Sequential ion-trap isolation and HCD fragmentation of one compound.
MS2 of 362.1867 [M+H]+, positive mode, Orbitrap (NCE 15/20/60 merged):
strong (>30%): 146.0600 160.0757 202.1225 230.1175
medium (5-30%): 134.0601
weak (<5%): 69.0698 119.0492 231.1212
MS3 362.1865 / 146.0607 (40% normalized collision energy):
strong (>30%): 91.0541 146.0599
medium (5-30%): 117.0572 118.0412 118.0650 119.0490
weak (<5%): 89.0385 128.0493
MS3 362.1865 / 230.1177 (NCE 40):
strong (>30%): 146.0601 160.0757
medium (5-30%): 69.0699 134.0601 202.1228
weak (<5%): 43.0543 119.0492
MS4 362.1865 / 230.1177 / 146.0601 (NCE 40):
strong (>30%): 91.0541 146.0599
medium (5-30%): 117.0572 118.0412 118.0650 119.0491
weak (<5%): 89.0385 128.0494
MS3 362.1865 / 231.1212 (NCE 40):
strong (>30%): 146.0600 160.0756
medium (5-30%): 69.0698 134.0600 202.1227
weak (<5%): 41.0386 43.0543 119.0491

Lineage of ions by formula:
C22H24N3O2+, minus C13H16N2O gives C9H8NO+
C22H24N3O2+, minus C8H8N2 gives C14H16NO2+, minus C5H8O gives C9H8NO+
1. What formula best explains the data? C22H23N3O2
2. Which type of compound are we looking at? Organic acids and derivatives > Carboxylic acids and derivatives
3. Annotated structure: CC(C)CC(C(=O)Nc1ccc2[nH]ccc2c1)N1Cc2ccccc2C1=O
